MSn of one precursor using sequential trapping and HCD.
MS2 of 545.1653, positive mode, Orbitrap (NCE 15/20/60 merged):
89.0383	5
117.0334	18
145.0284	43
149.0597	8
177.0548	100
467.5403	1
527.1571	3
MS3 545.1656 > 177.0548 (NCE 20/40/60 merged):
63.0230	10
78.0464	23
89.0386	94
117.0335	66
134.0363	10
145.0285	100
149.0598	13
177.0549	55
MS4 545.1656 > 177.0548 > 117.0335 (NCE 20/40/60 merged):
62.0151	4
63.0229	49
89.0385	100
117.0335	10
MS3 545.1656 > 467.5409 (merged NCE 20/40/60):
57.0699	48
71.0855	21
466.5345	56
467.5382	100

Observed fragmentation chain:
C27H29O12+ -(C17H20O9)-> C10H9O3+ -(C2H4O2)-> C8H5O+
Adduct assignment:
[M+H]+
Determine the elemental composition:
C27H28O12
Natural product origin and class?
Shikimates and Phenylpropanoids; Phenylpropanoids (C6-C3)
Compound:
4,5-Diferuloylquinic acid
Report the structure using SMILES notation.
COc1cc(C=CC(=O)OC2CC(O)(C(=O)O)CC(O)C2OC(=O)C=Cc2ccc(O)c(OC)c2)ccc1O
